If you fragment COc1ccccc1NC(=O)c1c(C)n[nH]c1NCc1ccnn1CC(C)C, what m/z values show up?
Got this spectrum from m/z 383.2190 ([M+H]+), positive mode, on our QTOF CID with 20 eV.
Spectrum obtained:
large (over 30%): 260.151 [C13H18N5O+], 137.108 [C8H13N2+] | medium (5 to 30%): 234.172 [C12H20N5+], 136.051 [C6H6N3O+], 124.051 [C5H6N3O+], 383.220 [C20H27N6O2+], 259.120 [C13H15N4O2+] | small (up to 5%): 95.061 [C5H7N2+], 204.089 [C9H10N5O+]
